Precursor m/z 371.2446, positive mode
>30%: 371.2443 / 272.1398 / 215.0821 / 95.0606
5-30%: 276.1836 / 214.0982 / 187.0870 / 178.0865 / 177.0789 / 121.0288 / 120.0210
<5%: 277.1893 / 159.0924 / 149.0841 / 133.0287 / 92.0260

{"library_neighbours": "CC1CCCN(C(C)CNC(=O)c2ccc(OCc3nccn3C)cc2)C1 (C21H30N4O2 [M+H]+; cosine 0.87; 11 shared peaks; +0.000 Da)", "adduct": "[M+H]+", "candidate_formulas": "C21H30N4O2 (+1.2 ppm), C18H36F2O3S (+5.4 ppm), C16H36FN2O4P (-6.3 ppm); 36 CHNOPSFCl formulas within 10 ppm", "formula": "C21H30N4O2", "fragments": "272.1398 C15H18N3O2+, 215.0821 C12H11N2O2+, 95.0606 C5H7N2+", "smiles": "CC1CCCCN1CCCNC(=O)c1ccc(OCc2nccn2C)cc1", "instrument": "Bruker timsTOF Pro 2", "collision_energy": "20/40/60 eV combined", "ccs": "199.5"}
